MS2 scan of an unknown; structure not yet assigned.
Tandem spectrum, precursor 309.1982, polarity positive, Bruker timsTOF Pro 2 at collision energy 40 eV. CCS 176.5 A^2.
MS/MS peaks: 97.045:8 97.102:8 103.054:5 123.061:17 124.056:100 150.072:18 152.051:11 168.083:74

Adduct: [M+H]+
Precursor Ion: C17H26FN2O2+
Fragments: 168.083 C9H11FNO+; 150.072 C9H9FN+; 124.056 C7H7FN+
Formula: C17H25FN2O2
Rdbe: 6
Smiles: CC1CCCCC1OCCNC(C(N)=O)c1ccc(F)cc1
